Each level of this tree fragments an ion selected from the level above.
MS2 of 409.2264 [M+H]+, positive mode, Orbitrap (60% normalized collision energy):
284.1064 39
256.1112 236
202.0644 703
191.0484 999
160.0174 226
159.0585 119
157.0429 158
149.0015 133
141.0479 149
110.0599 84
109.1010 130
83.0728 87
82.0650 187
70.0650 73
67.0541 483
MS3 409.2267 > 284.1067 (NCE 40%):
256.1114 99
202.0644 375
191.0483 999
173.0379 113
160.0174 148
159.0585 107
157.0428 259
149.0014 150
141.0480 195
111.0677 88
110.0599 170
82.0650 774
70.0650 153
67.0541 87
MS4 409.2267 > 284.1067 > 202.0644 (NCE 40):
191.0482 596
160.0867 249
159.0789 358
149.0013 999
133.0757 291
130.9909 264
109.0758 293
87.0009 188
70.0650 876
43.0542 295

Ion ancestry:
C20H33N4O3S+ -(C8H15N)-> C12H18N3O3S+ -(C5H6O)-> C7H12N3O2S+
Formula: C20H32N4O3S
Compound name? N-[2-(CYCLOHEX-1-EN-1-YL)ETHYL]-1-{[1-(PROPAN-2-YL)-1H-IMIDAZOL-4-YL]SULFONYL}PIPERIDINE-4-CARBOXAMIDE
Tentative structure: CC(C)n1cnc(S(=O)(=O)N2CCC(C(=O)NCCC3=CCCCC3)CC2)c1
